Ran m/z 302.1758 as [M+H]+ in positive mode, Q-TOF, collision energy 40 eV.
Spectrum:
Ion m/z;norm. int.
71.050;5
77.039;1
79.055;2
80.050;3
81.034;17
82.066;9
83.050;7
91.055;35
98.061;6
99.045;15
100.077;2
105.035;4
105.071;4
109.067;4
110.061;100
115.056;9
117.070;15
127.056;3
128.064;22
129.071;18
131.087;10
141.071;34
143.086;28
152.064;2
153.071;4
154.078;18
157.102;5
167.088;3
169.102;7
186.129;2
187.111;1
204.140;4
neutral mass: 301.1678
diagnostic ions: 91.055 = benzyl/tropylium
formula: C18H23NO3
name: (1s,3s)-3-{1-phenyl-7-oxa-2-azaspiro[3.5]nonane-2-carbonyl}cyclobutan-1-ol
smiles: O=C(C1CC(O)C1)N1CC2(CCOCC2)C1c1ccccc1
